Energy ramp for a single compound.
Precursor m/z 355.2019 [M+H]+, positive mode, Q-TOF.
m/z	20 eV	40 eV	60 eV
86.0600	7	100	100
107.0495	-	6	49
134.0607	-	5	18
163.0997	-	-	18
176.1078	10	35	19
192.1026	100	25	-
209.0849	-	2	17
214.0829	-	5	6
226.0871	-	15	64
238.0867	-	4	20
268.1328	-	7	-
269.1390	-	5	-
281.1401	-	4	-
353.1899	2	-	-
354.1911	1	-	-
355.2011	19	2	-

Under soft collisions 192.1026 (C11H14NO2+) leads; under hard collisions 86.0600 (C4H8NO+) leads.
Question: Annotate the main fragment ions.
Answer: 238.0867 C15H12NO2+, 226.0871 C14H12NO2+, 209.0849 C14H11NO+, 192.1026 C11H14NO2+, 176.1078 C11H14NO+, 163.0997 C10H13NO+, 134.0607 C8H8NO+, 107.0495 C7H7O+
Question: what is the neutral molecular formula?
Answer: C21H26N2O3
Question: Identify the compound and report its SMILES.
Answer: c1(OCC(=O)NCC)ccc(CN2CC(C)(C)Oc3ccccc32)cc1
